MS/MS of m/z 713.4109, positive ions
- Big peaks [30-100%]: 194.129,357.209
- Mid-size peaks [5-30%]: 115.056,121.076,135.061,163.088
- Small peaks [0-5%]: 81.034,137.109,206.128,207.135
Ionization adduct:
[2M+H]+
Which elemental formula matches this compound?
C20H25FN4O
Give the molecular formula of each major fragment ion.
357.209 C20H26FN4O+, 194.129 C10H16N3O+, 135.061 C9H8F+, 121.076 C7H9N2+
What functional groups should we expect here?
lactam, secondary amine, benzene ring, pyrazole, aryl fluoride
Any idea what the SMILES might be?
CN1C(=O)CCC(CNC2CCc3ccc(F)cc32)C1c1cnn(C)c1
Which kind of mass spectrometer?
Bruker timsTOF Pro 2
Collision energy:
stepped 20/40/60 eV
CCS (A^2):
260.5
